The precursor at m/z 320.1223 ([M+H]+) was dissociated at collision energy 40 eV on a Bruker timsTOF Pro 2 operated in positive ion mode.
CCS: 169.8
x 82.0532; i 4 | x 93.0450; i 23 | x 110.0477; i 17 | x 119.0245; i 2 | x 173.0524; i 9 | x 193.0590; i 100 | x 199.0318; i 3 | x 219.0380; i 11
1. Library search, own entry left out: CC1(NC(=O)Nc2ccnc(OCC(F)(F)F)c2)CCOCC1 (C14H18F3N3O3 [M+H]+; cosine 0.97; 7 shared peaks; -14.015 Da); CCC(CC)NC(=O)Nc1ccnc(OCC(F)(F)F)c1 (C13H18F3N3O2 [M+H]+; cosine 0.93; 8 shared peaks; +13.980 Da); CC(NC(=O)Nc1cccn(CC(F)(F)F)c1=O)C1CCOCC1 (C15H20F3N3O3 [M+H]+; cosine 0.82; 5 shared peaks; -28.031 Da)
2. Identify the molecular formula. C13H16F3N3O3
3. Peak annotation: 193.0590 C7H8F3N2O+; 110.0477 C5H6N2O+; 93.0450 C5H5N2+
4. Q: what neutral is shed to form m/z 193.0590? C6H9NO2
5. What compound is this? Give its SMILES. CC1(NC(=O)Nc2ccnc(OCC(F)(F)F)c2)CCOC1
